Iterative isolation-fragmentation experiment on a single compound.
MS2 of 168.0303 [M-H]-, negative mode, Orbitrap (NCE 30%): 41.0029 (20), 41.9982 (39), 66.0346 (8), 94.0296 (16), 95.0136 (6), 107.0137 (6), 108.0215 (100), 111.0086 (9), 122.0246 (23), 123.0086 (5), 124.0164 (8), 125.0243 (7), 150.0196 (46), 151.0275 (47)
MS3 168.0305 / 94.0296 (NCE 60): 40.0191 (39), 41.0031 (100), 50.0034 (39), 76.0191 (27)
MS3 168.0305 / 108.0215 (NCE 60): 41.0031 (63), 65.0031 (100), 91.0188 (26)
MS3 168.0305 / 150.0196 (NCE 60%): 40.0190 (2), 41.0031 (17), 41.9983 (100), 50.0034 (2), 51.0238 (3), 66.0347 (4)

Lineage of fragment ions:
C7H6NO4-, minus CH2NO2 gives C6H4O2-
C7H6NO4-, minus H2O gives C7H4NO3-
{"formula": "C7H7NO4", "class": "Benzene and substituted derivatives / Benzoic acids and derivatives", "smiles": "O=C(NO)c1ccc(O)c(O)c1", "name": "Didox"}
